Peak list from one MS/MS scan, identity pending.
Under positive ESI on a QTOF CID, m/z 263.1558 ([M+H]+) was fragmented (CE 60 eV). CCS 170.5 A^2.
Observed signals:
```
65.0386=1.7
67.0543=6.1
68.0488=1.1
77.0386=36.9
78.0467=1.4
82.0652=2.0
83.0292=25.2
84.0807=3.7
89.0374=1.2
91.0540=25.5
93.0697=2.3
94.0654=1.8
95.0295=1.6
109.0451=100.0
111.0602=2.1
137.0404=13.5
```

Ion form [M+H]+; neutral M computed as 263.1558 - 1.0073 = 262.1485.
Only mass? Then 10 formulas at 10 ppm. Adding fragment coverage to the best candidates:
C15H19FN2O +1.5 ppm, 100%
C18H18N2 +5.8 ppm, 43%
C15H22N2S -7.0 ppm, 43%
C8H16F2N8 +7.3 ppm, 94%
C15H19FN2O explains m/z 137.0404 as C8H6FO+, a fragment for which C8H16F2N8 has no subformula.
Fragments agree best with C15H19FN2O, which has 7 rings plus double bonds and a +1.5 ppm error.
Annotated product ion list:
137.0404 C8H6FO+, loss of C7H14N2
109.0451 C7H6F+, loss of C8H14N2O; fluorobenzyl
91.0540 C7H7+, loss of C8H13FN2O
77.0386 C6H5+, loss of C9H15FN2O; phenyl
67.0543 C5H7+, loss of C10H13FN2O
Substructures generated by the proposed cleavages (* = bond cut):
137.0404 *C(=O)c1cc(F)ccc1C
109.0451 *c1cc(F)ccc1C
91.0540 *c1ccc(C)c(*)c1
Conclusion: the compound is Cc1ccc(F)cc1C(=O)NC1CC2CCC(C1)N2, formula C15H19FN2O.
